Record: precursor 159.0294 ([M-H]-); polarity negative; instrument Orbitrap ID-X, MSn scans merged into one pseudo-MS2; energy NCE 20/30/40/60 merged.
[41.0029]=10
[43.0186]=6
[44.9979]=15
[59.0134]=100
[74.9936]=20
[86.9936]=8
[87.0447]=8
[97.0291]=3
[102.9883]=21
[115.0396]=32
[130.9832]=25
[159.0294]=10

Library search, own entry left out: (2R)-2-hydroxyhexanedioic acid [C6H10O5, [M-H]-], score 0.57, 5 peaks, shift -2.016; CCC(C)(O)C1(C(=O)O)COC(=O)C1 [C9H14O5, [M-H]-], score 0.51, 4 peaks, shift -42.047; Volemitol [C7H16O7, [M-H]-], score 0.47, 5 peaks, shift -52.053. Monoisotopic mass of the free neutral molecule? 160.0372. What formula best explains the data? C6H8O5. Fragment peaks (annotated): 115.0396 C5H7O3-; 87.0447 C4H7O2-; 59.0134 C2H3O2-; 44.9979 CHO2-; 43.0186 C2H3O-; 41.0029 C2HO-. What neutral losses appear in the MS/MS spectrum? CO2 (carbon dioxide) to 115.0396. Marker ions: 59.0134 = acetate or sugar cross-ring ion. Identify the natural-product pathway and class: Fatty acids; Fatty Acids and Conjugates; Dicarboxylic acids. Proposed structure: O=C(O)CCCC(=O)C(=O)O. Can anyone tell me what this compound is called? 2-Oxoadipic acid. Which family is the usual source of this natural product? Hominidae.
